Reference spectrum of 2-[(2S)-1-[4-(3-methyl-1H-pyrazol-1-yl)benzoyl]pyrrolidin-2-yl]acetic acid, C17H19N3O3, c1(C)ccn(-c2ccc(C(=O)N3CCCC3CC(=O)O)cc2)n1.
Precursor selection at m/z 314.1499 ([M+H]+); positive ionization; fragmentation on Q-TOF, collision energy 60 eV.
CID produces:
[89.040]=22
[90.035]=16
[103.055]=18
[116.050]=100
[128.063]=15
[130.066]=44
[142.054]=22
[155.061]=30
[156.069]=27
[157.077]=62
[185.072]=51
